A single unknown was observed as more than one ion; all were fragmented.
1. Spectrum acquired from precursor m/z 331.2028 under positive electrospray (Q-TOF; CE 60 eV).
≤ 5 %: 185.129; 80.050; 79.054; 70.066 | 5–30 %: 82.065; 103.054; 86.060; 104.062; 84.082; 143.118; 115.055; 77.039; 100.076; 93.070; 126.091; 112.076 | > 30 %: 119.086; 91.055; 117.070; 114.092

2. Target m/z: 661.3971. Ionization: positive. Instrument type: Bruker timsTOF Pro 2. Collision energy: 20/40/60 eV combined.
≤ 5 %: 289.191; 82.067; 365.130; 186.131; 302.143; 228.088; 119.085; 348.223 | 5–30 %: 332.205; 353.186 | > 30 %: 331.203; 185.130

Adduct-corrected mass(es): 330.1955 from 331.2028 as [M+H]+, 330.1949 from 661.3971 as [2M+H]+.
Q: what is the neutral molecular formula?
C19H26N2O3
Fragment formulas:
from the [M+H]+ precursor, 119.086 C9H11+, 117.070 C9H9+, 114.092 C6H12NO+, 91.055 C7H7+, 82.065 C5H8N+
Structure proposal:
CCc1ccccc1CC(=O)N1CCC2OCCN(C(C)=O)C2C1
